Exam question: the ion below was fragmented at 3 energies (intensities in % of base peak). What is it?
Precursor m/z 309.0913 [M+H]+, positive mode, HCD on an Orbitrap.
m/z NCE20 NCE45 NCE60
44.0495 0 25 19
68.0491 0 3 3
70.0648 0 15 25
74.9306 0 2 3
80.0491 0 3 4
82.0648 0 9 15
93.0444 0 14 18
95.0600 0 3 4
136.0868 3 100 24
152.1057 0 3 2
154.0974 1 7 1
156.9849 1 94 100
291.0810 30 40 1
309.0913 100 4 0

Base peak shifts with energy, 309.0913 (C14H15ClFN4O+) first, then 156.9849 (C7H3ClFO+) at the top of the ramp.
MS2 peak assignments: 291.0810 C14H13ClFN4+, 156.9849 C7H3ClFO+, 136.0868 C7H10N3+, 93.0444 C5H5N2+, 44.0495 C2H6N+. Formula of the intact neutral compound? C14H14ClFN4O. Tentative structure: CN(C)c1ccnc(CNC(=O)c2c(F)cccc2Cl)n1.
